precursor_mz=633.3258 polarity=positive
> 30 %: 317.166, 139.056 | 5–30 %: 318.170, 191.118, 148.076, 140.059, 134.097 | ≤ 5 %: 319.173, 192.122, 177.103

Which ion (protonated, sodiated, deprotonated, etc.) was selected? [2M+H]+. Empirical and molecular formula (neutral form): C18H21FN2O2. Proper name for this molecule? 3-(dimethylamino)-N-[(3-fluoro-4-methoxyphenyl)methyl]-N-methylbenzamide. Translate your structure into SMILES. COc1ccc(CN(C)C(=O)c2cccc(N(C)C)c2)cc1F. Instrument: Bruker timsTOF Pro 2. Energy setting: 40 eV. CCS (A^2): 247.6.
